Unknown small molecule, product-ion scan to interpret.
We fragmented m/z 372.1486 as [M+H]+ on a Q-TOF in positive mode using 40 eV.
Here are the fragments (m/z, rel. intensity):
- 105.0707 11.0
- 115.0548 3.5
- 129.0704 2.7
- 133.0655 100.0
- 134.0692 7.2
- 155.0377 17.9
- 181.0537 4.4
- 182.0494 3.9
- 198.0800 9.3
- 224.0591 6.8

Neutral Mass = 371.1401
Precursor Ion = C20H23ClN3O2+
Fragments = 224.0591 C10H11ClN3O+; 198.0800 C9H13ClN3+; 155.0377 C7H8ClN2+; 133.0655 C9H9O+; 105.0707 C8H9+
Formula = C20H22ClN3O2
Rdbe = 11
Groups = amide; aniline nitrogen; benzene ring; pyridine; piperazine; aryl chloride
Smiles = O=C(CC1OCCc2ccccc21)N1CCN(c2ccc(Cl)cn2)CC1
